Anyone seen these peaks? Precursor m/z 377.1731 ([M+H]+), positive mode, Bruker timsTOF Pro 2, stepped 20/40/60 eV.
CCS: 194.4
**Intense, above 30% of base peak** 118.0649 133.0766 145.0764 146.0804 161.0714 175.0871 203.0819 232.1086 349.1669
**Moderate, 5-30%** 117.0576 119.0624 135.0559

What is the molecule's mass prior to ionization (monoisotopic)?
376.1648
Calculated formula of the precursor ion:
C20H21N6O2+
Can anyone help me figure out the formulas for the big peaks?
175.0871 C10H11N2O+; 145.0764 C9H9N2+; 118.0649 C8H8N+
Identify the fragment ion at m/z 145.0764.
C9H9N2+
Loss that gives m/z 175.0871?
C10H10N4O
Determine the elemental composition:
C20H20N6O2
Anyone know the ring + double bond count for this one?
14
Which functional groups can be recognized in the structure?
amide; lactam; benzene ring
Which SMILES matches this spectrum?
c1ccc2c(c1)NC(=O)C(C)(C)N2C(=O)Cn1nnc(-c2ccccc2C)n1
